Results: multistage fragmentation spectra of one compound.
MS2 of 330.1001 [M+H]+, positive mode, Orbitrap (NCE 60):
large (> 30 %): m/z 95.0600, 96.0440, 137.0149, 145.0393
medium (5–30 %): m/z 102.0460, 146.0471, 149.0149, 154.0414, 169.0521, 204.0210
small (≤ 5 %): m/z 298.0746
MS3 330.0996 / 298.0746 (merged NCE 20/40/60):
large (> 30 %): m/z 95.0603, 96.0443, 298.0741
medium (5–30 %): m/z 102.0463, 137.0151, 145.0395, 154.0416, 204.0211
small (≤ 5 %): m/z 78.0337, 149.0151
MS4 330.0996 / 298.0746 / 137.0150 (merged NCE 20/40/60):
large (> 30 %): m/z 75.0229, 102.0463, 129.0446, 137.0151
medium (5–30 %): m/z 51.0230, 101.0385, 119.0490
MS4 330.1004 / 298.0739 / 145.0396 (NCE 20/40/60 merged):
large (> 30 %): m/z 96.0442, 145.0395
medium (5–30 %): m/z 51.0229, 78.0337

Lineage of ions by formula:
C17H17ClN3O2+, minus CH4O gives C16H13ClN3O+, minus C8H7N3O gives C8H6Cl+
C17H17ClN3O2+, minus CH4O gives C16H13ClN3O+, minus C8H8ClN gives C8H5N2O+
Neutral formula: C17H16ClN3O2. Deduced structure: COC(CNc1cc(=O)n2ccccc2n1)c1ccccc1Cl.
